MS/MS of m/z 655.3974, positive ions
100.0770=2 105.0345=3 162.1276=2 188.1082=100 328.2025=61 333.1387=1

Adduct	[2M+H]+
Neutral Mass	327.1947
Formula	C19H25N3O2
Fragments	328.2025 C19H26N3O2+; 188.1082 C12H14NO+; 105.0345 C7H5O+
Smiles	Cc1noc(C(C)C)c1NC(=O)N1CCCCC1c1ccccc1
Instrument	Bruker timsTOF Pro 2
Collision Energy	40 eV
Ccs	252.4
